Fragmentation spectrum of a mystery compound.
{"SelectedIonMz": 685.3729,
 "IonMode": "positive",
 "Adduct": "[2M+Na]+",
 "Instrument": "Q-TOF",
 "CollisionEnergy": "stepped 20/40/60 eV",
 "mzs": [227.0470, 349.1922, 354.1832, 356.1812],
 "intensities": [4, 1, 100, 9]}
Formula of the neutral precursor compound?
C15H29N3O3S
Which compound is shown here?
N-{[1-(ethanesulfonyl)azetidin-3-yl]methyl}-4,4-dimethylazepane-1-carboxamide
Putative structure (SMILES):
CCS(=O)(=O)N1CC(CNC(=O)N2CCCC(C)(C)CC2)C1
